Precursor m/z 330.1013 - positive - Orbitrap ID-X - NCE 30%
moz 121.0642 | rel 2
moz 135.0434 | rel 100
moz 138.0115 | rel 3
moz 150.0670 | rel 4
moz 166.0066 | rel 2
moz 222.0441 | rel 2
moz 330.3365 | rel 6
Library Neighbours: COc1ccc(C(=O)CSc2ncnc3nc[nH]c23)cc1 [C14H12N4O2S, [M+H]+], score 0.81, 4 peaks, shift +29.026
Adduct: [M+H]+
Formula: C15H15N5O2S
Precursor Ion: C15H16N5O2S+
Diagnostic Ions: 135.0434 = methylenedioxybenzyl or methoxybenzoyl
Smiles: n1(CC)nnc2c(SCC(=O)c3ccc(OC)cc3)ncnc21
